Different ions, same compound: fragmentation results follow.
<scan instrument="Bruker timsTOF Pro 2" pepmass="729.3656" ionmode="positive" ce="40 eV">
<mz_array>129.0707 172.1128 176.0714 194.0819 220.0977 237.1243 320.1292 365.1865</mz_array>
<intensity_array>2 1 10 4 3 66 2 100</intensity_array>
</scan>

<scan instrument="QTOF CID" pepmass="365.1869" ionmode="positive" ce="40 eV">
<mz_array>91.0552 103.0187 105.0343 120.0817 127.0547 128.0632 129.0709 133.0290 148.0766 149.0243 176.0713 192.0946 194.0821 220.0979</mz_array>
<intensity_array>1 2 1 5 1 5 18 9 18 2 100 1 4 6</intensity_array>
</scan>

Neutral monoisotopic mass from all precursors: 364.1792 from 729.3656 as [2M+H]+, 364.1796 from 365.1869 as [M+H]+.
Question: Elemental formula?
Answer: C22H24N2O3
Question: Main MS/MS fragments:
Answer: from the [2M+H]+ precursor, 365.1865 C22H25N2O3+, 237.1243 C12H17N2O3+, 176.0714 C10H10NO2+
Question: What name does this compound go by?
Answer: 3-({2,3-dihydrospiro[indene-1,2'-morpholin]-4'-yl}carbonyl)-N,N-dimethylbenzamide
Question: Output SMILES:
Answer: CN(C)C(=O)c1cccc(C(=O)N2CCOC3(CCc4ccccc43)C2)c1
